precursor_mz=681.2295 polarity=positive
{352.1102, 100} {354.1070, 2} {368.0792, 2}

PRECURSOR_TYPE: [2M+Na]+
Neutral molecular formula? C17H19N3O2S
Which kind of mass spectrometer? Bruker timsTOF Pro 2
Which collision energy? 40 eV
Collision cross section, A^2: 251.6
